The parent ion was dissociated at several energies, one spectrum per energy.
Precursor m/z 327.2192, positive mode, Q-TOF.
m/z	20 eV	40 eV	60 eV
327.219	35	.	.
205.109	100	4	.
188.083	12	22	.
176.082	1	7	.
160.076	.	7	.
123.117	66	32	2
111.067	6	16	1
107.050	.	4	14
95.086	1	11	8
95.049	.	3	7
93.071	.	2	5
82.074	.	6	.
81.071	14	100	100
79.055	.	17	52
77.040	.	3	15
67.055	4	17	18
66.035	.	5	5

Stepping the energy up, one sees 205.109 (C10H13N4O+) lose its lead to 81.071 (C6H9+).
ADDUCT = [M+H]+
FRAGMENTS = 205.109 C10H13N4O+; 188.083 C10H10N3O+; 123.117 C9H15+; 111.067 C4H7N4+; 107.050 C7H7O+; 95.086 C7H11+; 81.071 C6H9+; 79.055 C6H7+
FORMULA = C19H26N4O
SMILES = CC1(C)C2CCCC2C1NCc1nc(COc2ccccc2)n[nH]1
NAME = rac-(1R,5S)-7,7-dimethyl-N-{[3-(phenoxymethyl)-1H-1,2,4-triazol-5-yl]methyl}bicyclo[3.2.0]heptan-6-amine
